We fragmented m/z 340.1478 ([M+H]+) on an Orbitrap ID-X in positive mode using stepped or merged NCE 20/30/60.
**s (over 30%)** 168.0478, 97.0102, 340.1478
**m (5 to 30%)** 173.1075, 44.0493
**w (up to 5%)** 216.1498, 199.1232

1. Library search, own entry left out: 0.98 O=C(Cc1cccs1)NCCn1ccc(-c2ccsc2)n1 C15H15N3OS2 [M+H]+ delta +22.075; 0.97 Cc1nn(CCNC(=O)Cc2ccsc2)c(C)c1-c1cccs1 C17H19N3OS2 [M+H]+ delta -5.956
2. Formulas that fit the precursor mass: C19H21N3OS (0.0 ppm), C9H19F2N9OS (+1.1 ppm), C14H16F3N7 (-4.1 ppm), C21H22ClNO (+4.5 ppm), C12H18FN9S (+4.5 ppm); 25 CHNOPSFCl formulas within 5 ppm
3. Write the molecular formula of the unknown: C19H21N3OS
4. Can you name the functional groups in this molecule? amide; benzene ring; thiophene; pyrazole
5. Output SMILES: Cc1nn(CCNC(=O)Cc2cccs2)c(C)c1-c1ccccc1
